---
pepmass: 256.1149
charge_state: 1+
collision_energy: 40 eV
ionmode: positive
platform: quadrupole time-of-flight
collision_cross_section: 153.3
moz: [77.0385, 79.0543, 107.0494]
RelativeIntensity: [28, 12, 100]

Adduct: [M+H]+
Neutral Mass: 255.1071
Precursor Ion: C13H16F2NO2+
Fragments: 107.0494 C7H7O+, 79.0543 C6H7+, 77.0385 C6H5+
Formula: C13H15F2NO2
Groups: amide, phenol, benzene ring
Smiles: CC1C(C(=O)N(C)Cc2cccc(O)c2)C1(F)F
